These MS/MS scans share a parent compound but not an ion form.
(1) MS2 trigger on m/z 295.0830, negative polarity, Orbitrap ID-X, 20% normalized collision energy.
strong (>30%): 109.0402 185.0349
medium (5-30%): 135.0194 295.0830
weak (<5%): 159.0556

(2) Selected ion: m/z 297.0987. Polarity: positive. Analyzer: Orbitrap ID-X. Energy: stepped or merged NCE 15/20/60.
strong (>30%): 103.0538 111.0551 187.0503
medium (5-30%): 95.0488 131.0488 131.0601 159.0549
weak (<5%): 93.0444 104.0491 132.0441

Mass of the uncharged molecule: 296.0903 from 295.0830 as [M-H]-; 296.0914 from 297.0987 as [M+H]+.
FORMULA	C15H12N4O3
FRAGMENTS	from the [M+H]+ precursor, 187.0503 C10H7N2O2+, 159.0549 C9H7N2O+, 131.0601 C8H7N2+, 111.0551 C5H7N2O+, 93.0444 C5H5N2+
SMILES	O=C(Cc1n[nH]c(=O)c2ccccc12)Nc1ccc[nH]c1=O
